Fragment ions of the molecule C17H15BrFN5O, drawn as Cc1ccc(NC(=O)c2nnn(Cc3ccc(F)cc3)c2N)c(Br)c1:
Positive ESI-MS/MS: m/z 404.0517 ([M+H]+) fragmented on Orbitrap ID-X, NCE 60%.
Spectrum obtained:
small (<5%):
83.029, 129.044, 161.071, 163.066, 251.099
medium (5-30%):
121.045, 124.055, 136.056, 146.040, 164.051
large (>30%):
109.044 [C7H6F+]
